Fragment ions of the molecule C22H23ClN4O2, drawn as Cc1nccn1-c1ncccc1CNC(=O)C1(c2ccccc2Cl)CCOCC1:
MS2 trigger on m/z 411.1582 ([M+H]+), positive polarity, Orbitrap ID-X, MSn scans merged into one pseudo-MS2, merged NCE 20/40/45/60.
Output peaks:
411.1579 100 C22H24ClN4O2+
125.0150 76 C7H6Cl+
158.0710 38 C9H8N3+
130.0775 37 C10H10+
165.0464 35 C10H10Cl+
131.0602 31
189.1134 28 C10H13N4+
139.0306 25 C8H8Cl+
